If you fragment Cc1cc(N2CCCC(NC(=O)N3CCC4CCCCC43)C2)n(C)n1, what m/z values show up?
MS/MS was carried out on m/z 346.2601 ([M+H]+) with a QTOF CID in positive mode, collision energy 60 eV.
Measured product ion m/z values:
Tall (>30%):
67.0545 [C5H7+] / 81.0701 [C6H9+] / 109.1019 [C8H13+] / 110.0720 [C5H8N3+] / 124.0877 [C6H10N3+] / 150.1033 [C8H12N3+] / 163.1108 / 164.1186 [C9H14N3+] / 178.1333 [C10H16N3+] / 206.1168 [C10H14N4O+] / 221.1401 [C11H17N4O+]
Medium (5-30%):
79.0543 [C6H7+] / 95.0859 [C7H11+] / 107.0862 [C8H11+] / 122.0718 [C6H8N3+] / 152.1076 [C9H14NO+]
